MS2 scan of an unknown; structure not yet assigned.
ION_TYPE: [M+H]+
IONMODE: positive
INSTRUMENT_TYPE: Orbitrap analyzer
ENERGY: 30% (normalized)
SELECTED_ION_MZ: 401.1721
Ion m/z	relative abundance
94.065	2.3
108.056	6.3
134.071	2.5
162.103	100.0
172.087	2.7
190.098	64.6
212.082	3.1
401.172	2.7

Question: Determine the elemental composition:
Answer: C22H20N6O2
Question: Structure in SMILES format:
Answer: c1cncc(Oc2ccc(-c3noc(C4CCCN(c5cnccn5)C4)n3)cc2)c1
